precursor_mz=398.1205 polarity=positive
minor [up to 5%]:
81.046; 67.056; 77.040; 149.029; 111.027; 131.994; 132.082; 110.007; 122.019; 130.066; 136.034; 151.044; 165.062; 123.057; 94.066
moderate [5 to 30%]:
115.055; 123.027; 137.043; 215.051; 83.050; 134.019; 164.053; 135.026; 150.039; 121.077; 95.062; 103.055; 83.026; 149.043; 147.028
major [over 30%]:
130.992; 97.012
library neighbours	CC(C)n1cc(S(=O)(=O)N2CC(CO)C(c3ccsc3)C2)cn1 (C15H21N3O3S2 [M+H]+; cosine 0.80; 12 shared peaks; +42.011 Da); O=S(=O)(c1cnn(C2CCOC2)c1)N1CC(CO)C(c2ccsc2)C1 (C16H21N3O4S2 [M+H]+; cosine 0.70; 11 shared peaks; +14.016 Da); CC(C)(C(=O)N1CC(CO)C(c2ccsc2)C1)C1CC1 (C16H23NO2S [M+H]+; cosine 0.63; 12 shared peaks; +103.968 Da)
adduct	[M+H]+
formula	C17H23N3O4S2
groups	alcohol, sulfonamide, pyrrolidine, thiophene, pyrazole
smiles	O=S(=O)(c1cnn(C2CCOCC2)c1)N1CC(CO)C(c2ccsc2)C1
instrument	Bruker timsTOF Pro 2
collision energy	60 eV
ccs	193.9
